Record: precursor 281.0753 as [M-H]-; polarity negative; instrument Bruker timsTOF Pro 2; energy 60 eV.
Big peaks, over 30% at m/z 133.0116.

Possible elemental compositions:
C16H14N2OS (-0.4 ppm), C7H14F4N2O5 (-4.6 ppm), C15H19ClOS (-6.9 ppm), C10H16F2N2O3S (-8.5 ppm); 36 CHNOPSFCl formulas within 10 ppm
Empirical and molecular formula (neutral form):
C16H14N2OS
Main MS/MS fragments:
133.0116 C8H5S-
Structural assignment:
O=C(NC(C)c1ccncc1)c1csc2ccccc12
